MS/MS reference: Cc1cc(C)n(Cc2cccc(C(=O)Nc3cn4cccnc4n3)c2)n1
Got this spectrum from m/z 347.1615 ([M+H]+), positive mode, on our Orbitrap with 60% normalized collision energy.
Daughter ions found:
97.040[156] 128.049[194] 146.060[131] 147.066[614] 154.065[522][C11H8N+] 155.060[999] 156.044[134] 156.068[214] 169.076[863][C11H9N2+] 196.087[159][C12H10N3+] 206.071[292] 208.074[596][C12H8N4+] 223.098[214][C13H11N4+] 236.069[751][C13H8N4O+] 250.085[353][C14H10N4O+] 251.093[635][C14H11N4O+]
